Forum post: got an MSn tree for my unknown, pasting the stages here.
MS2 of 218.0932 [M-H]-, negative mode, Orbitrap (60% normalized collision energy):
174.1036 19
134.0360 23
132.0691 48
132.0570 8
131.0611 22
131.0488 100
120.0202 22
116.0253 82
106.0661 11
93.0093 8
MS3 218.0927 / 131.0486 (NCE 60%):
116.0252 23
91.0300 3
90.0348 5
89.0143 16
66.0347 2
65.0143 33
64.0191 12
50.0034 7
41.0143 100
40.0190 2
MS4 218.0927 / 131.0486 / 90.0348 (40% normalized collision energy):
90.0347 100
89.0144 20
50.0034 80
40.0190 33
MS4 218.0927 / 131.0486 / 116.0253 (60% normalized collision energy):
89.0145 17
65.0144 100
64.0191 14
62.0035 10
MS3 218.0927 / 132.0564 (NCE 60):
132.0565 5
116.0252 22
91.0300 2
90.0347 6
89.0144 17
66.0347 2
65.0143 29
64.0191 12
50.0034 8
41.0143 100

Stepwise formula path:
C11H12N3O2-, minus C4H7O2 gives C7H5N3-, minus CHN2 gives C6H4N-
C11H12N3O2-, minus C4H7O2 gives C7H5N3-, minus CH3 gives C6H2N3-
C11H12N3O2-, minus C4H6O2 gives C7H6N3-
Formula: C11H13N3O2
Smiles: Cc1cc(C(=O)O)c2cnn(C(C)C)c2n1
